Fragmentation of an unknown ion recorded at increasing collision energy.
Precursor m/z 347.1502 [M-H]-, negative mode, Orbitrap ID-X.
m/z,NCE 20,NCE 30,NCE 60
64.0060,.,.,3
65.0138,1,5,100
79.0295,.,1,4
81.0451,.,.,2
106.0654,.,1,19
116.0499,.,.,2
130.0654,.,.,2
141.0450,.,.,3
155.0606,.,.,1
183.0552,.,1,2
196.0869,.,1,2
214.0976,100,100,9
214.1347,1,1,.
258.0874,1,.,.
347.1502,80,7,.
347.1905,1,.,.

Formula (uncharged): C20H20N4O2. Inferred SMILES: n1c(C(=O)Nc2ccccc2C)cc(C(=O)Nc2ccccc2C)n1C. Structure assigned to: 1-methyl-N~3~,N~5~-bis(2-methylphenyl)-1H-pyrazole-3,5-dicarboxamide.
